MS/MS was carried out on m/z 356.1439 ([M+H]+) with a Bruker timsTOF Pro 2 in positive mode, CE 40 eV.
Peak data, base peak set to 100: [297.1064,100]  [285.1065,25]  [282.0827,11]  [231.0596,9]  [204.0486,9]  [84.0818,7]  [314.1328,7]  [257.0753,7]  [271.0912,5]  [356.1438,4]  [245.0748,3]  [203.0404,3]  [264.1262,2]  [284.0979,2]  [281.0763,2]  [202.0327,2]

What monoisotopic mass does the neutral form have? 355.1354. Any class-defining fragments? 84.0818 = tetrahydropyridinium (piperidine type). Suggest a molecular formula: C19H21N3O2S. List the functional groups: amide; lactam; benzene ring; piperidine; thiazole. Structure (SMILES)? CC(=O)N1CCCC(c2nc(-c3ccc4c(c3)CCC(=O)N4)cs2)C1.
